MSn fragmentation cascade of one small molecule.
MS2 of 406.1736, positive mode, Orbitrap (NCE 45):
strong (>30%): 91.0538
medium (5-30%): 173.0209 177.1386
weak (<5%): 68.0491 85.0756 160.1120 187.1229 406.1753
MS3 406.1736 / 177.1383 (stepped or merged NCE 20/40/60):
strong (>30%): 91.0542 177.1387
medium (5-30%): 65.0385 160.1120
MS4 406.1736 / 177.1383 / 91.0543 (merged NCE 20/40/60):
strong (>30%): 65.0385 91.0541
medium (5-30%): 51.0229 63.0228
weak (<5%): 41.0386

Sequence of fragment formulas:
C21H23F3N3O2+, minus C10H6F3NO2 gives C11H17N2+, minus C4H10N2 gives C7H7+
Precursor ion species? [M+H]+
So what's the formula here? C21H22F3N3O2
Can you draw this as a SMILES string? O=C(CNC(=O)c1cccc(C(F)(F)F)c1)NC1CCN(Cc2ccccc2)C1
